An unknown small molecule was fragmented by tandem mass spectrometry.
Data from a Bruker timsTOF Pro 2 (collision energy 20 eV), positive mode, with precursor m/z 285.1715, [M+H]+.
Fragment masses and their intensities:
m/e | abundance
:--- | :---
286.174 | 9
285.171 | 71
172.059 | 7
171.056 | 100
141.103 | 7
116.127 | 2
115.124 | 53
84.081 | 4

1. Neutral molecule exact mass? 284.1637
2. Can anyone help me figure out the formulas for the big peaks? 171.056 C10H7N2O+, 141.103 C7H13N2O+, 115.124 C6H15N2+, 84.081 C5H10N+
3. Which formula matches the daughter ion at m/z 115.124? C6H15N2+
4. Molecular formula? C16H20N4O
5. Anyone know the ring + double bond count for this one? 9
6. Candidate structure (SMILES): CNCC1CCN(C(=O)c2c[nH]nc2-c2ccccc2)C1
